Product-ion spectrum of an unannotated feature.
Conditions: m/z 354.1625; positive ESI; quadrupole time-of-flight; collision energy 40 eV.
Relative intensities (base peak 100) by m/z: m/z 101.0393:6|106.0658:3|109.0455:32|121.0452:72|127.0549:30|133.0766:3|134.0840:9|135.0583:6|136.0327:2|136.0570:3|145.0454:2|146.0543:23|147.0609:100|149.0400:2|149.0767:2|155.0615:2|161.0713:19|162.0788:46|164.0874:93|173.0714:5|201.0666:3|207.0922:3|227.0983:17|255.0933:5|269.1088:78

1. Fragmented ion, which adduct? [M+H]+
2. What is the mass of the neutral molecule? 353.1540
3. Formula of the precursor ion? C20H21FN3O2+
4. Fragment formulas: 269.1088 C16H14FN2O+, 164.0874 C10H11FN+, 162.0788 C9H10N2O+, 121.0452 C8H6F+, 109.0455 C7H6F+
5. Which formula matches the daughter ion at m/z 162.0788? C9H10N2O+
6. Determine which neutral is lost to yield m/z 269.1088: C4H7NO
7. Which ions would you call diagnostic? 109.0455 = fluorobenzyl
8. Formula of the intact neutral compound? C20H20FN3O2
9. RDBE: 12
10. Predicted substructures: amide, lactam, aniline nitrogen, benzene ring, aryl fluoride
11. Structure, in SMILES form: O=C1CCc2ccc(NC(C(=O)NC3CC3)c3ccc(F)cc3)cc2N1
